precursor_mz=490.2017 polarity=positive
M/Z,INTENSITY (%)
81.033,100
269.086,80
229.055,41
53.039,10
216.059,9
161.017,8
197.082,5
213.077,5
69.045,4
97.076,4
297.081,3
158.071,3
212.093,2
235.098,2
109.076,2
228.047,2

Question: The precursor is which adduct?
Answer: [M+H]+
Question: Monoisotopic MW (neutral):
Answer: 489.1947
Question: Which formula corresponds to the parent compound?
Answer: C25H27N7O2S
Question: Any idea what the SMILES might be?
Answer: CCC(Sc1nc2ccccc2c2nc(CCn3nc(C)cc3C)nn12)C(=O)NCc1ccco1
Question: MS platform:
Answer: Orbitrap ID-X
Question: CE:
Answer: NCE 60%
